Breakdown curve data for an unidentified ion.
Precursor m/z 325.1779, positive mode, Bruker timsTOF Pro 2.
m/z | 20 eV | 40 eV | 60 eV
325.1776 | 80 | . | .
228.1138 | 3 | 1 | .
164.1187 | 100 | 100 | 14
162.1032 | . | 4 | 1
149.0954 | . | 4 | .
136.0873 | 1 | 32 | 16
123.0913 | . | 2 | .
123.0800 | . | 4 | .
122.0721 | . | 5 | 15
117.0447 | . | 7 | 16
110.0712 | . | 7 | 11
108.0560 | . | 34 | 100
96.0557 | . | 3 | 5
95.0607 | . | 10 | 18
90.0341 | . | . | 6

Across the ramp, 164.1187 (C9H14N3+) is the base peak at the low end and 108.0560 (C5H6N3+) at the high end.
Anyone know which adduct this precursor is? [M+H]+
Assigned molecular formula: C17H20N6O
Canonical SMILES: Cc1nc(C(=O)NC2CCCN(c3cnn(C)c3)C2)ccc1C#N
